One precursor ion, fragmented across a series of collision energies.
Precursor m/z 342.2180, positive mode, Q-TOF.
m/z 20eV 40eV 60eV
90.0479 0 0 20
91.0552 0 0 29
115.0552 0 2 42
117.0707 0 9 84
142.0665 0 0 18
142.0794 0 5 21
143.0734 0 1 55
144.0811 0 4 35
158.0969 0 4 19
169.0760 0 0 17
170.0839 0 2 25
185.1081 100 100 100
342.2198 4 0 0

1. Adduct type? [M+H]+
2. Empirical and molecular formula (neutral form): C20H27N3O2
3. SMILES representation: c1cc(CN2C(C)CCC(C(=O)O)C2C)ccc1-n1nc(C)cc1C
